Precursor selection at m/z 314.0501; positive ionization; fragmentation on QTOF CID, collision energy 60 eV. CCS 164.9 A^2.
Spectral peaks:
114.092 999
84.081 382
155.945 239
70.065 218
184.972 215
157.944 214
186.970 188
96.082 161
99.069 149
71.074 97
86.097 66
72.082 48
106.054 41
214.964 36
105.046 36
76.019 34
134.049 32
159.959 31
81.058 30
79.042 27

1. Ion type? [M+H]+
2. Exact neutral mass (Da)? 313.0426
3. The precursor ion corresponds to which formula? C12H17BrN3O2+
4. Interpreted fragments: 155.945 C5H3BrN+; 114.092 C6H12NO+; 84.081 C5H10N+
5. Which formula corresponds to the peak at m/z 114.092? C6H12NO+
6. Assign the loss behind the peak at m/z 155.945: C7H14N2O2
7. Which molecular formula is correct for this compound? C12H16BrN3O2
8. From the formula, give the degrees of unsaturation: 6
9. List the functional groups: amide; tertiary amine; pyridine; morpholine; aryl bromide
10. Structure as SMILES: CC1CN(CC(=O)Nc2ccc(Br)cn2)CCO1
